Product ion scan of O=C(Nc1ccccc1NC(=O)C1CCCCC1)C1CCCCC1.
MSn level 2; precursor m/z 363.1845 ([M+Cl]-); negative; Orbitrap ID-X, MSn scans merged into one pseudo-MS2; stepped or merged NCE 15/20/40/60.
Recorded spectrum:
92.050 33
107.061 999
199.124 109
217.134 874
327.207 358
363.183 256
